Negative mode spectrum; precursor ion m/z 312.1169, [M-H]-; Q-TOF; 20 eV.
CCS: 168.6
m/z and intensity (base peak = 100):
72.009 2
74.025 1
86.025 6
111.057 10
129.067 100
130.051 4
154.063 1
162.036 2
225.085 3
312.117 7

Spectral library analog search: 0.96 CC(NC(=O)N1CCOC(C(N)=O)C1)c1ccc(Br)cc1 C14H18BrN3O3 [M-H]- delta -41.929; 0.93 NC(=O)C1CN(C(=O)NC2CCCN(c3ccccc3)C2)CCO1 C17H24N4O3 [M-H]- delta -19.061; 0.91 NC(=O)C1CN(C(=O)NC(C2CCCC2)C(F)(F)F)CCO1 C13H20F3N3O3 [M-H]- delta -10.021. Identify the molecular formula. C14H17F2N3O3. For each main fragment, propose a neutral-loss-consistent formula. 129.067 C5H9N2O2-, 111.057 C5H7N2O-, 86.025 C3H4NO2-. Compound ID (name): N4-[1-(2,3-difluorophenyl)ethyl]morpholine-2,4-dicarboxamide. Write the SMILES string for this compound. CC(NC(=O)N1CCOC(C(N)=O)C1)c1cccc(F)c1F.
